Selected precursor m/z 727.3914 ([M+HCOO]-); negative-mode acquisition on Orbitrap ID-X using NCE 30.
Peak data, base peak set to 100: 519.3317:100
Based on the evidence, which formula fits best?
C36H58O12
Main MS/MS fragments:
519.3317 C30H47O7-
Total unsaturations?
8
Best-matching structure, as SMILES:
CC1(C)CCC2(C(=O)OC3OC(CO)C(O)C(O)C3O)CCC3(C)C(=CCC4C5(C)CC(O)C(O)C(CO)(CO)C5CCC43C)C2C1O
